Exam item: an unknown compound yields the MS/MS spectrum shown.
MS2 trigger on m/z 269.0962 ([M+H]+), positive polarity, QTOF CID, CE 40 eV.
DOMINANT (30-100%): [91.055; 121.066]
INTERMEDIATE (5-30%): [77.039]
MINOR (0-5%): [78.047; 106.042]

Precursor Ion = C12H17N2O3S+
Fragments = 121.066 C8H9O+, 106.042 C7H6O+, 91.055 C7H7+, 78.047 C6H6+, 77.039 C6H5+
Formula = C12H16N2O3S
Groups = amide, methoxy, urea, thioether, benzene ring
Smiles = CNC(=O)NC(=O)CSCc1cccc(OC)c1
